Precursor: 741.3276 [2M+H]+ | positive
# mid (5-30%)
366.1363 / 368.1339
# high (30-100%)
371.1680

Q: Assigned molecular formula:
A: C20H20F2N4O
Q: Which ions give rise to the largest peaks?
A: 371.1680 C20H21F2N4O+
Q: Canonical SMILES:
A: Cn1cnc2cc(C(=O)N(Cc3cc(F)ccc3F)C3CCCC3)cnc21
Q: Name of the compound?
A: N-cyclopentyl-N-[(2,5-difluorophenyl)methyl]-3-methyl-3H-imidazo[4,5-b]pyridine-6-carboxamide
Q: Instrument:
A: Bruker timsTOF Pro 2
Q: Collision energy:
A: 40 eV
Q: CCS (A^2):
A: 267.6
